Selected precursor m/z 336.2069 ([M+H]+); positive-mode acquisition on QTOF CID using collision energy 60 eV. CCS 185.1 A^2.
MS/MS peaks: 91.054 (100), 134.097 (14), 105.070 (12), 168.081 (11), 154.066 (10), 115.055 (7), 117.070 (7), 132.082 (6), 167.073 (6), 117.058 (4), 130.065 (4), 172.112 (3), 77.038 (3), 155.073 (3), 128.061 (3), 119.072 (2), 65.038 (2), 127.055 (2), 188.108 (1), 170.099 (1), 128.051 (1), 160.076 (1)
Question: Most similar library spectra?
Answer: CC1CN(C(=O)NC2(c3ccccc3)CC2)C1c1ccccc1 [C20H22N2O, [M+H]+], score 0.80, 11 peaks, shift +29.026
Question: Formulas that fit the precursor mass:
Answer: C21H25N3O (-0.4 ppm), C11H23F2N9O (+0.8 ppm), C13H27ClFN7 (-1.3 ppm), C14H22FN9 (+4.2 ppm), C15H27F2N3O3 (-7.2 ppm); 19 CHNOPSFCl formulas within 10 ppm
Question: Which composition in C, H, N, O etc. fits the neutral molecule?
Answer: C21H25N3O
Question: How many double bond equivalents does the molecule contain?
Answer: 11
Question: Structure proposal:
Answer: NC1CN(Cc2ccccc2)CC1C(=O)N1CCc2ccccc2C1
Question: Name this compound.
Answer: 1-benzyl-4-(1,2,3,4-tetrahydroisoquinoline-2-carbonyl)pyrrolidin-3-amine
